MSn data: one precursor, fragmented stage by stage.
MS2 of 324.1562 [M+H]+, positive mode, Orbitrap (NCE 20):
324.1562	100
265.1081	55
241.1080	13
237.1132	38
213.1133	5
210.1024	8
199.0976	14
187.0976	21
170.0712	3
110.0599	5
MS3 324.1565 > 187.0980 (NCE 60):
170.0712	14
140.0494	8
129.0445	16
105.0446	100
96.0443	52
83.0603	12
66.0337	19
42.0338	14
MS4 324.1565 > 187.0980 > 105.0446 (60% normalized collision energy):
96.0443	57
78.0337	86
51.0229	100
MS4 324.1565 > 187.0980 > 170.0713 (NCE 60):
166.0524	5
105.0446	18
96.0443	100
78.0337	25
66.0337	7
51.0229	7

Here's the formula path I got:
C16H18N7O+ -(C6H7N3O)-> C10H11N4+ -(C4H6N2)-> C6H5N2+
C16H18N7O+ -(C6H7N3O)-> C10H11N4+ -(H3N)-> C10H8N3+
Q: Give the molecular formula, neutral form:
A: C16H17N7O
Q: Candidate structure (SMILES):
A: Cn1nncc1C1(O)CN(c2cc(C)nc(-c3ccccn3)n2)C1
